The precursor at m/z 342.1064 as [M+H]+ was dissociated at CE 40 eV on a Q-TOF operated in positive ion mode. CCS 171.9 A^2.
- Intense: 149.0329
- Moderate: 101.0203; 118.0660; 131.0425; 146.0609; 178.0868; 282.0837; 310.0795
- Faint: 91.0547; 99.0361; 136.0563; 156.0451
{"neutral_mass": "341.0987", "precursor_ion": "C15H15F3N3O3+", "fragments": "310.0795 C14H11F3N3O2+; 282.0837 C13H11F3N3O+; 149.0329 C5H4F3N2+; 91.0547 C7H7+", "neutral_losses": "CH4O (methanol) to 310.0795", "formula": "C15H14F3N3O3", "rdbe": "9", "groups": "ester; amide; methoxy; benzene ring; pyrazole; trifluoromethyl", "smiles": "COC(=O)c1ccc(C)c(NC(=O)Cn2ccc(C(F)(F)F)n2)c1"}
